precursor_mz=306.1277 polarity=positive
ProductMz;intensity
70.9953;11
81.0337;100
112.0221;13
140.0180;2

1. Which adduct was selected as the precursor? [M+H]+
2. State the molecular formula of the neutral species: C15H19N3O2S
3. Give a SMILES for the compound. n1c(C)sc(C(=O)N2CCN(Cc3ccco3)CC2)c1C
4. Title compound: 1-(2,4-dimethyl-1,3-thiazole-5-carbonyl)-4-[(furan-2-yl)methyl]piperazine
5. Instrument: Bruker timsTOF Pro 2
6. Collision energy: 60 eV
7. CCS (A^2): 175.1
